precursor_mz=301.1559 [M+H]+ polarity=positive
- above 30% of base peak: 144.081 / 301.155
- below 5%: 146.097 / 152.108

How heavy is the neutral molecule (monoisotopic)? 300.1474
Formulas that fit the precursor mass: C9H22ClFN6O2 (+3.1 ppm), C17H20N2O3 (+4.1 ppm), C15H22F2N2S (+4.8 ppm), C14H21F5O (-8.8 ppm); 32 CHNOPSFCl formulas within 10 ppm
What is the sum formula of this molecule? C17H20N2O3
Which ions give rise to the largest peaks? 144.081 C10H10N+
Rings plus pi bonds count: 9
Compound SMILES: c1(C)cn(CC(=O)N2CCC(C(=O)O)CC2)c2ccccc12
Instrument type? Bruker timsTOF Pro 2
CE: 20 eV
CCS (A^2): 172.4
